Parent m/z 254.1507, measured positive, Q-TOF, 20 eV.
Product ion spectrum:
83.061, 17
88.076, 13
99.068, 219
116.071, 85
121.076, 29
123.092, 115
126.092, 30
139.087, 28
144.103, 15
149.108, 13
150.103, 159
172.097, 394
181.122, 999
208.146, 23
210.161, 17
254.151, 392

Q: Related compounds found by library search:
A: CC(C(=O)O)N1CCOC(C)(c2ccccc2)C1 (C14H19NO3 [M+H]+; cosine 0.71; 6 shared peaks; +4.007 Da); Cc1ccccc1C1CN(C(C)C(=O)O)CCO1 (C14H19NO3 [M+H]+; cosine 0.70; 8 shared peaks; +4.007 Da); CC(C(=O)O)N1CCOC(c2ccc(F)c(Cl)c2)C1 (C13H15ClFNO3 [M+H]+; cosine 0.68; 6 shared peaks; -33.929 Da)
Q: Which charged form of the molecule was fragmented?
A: [M+H]+
Q: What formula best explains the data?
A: C12H19N3O3
Q: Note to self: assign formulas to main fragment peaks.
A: 172.097 C8H14NO3+; 150.103 C8H12N3+; 99.068 C5H9NO+
Q: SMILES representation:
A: CC(C(=O)O)N1CCOC(C)(c2cnn(C)c2)C1
